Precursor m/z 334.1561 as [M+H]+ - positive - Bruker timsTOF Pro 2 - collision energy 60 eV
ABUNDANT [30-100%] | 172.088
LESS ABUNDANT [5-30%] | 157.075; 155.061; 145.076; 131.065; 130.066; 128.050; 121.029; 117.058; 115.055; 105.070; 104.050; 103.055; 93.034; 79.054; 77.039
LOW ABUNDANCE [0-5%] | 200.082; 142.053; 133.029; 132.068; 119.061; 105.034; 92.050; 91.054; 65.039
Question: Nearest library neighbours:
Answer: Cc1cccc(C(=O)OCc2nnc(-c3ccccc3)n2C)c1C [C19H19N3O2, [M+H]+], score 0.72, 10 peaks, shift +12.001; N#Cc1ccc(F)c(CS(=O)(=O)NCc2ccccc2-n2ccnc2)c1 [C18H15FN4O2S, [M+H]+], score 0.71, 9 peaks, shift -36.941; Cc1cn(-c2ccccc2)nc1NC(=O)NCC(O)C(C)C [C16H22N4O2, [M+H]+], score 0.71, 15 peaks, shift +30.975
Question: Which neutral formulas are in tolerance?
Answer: C8H22F2N7O3P (-0.5 ppm), C14H24ClF4NO (+1.7 ppm), C20H19N3O2 (+3.3 ppm); 47 CHNOPSFCl formulas within 10 ppm
Question: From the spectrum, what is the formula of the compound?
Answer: C20H19N3O2
Question: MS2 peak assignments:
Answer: 172.088 C10H10N3+; 145.076 C9H9N2+; 130.066 C9H8N+; 121.029 C7H5O2+; 77.039 C6H5+
Question: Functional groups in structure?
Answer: amide, benzene ring, pyrazole
Question: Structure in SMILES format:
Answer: C(=C)COc1ccccc1C(=O)Nc1nn(-c2ccccc2)cc1C
